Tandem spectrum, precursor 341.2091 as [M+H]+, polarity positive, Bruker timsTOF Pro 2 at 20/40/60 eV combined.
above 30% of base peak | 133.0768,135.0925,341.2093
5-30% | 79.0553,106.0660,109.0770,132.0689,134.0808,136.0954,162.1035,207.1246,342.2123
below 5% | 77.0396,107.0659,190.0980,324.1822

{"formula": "C18H24N6O", "smiles": "Cc1c(C2CN(Cc3cnc(C4CC4)nc3)CC2C(N)=O)cnn1C"}
